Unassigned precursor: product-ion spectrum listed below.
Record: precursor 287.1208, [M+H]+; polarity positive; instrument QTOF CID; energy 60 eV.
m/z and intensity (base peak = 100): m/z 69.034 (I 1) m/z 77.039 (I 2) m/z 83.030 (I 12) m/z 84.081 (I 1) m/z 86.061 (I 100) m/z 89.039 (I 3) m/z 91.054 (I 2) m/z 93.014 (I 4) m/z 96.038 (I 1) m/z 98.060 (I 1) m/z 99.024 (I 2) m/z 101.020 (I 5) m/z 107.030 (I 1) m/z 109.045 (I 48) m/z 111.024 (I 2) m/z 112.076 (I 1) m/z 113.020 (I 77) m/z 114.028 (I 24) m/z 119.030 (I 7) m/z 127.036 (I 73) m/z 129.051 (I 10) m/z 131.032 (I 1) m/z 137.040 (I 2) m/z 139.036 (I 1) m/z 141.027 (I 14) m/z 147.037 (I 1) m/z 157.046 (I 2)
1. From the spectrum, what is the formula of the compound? C13H16F2N2O3
2. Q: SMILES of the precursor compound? CC(Oc1ccc(F)c(F)c1)C(=O)NCCCC(N)=O
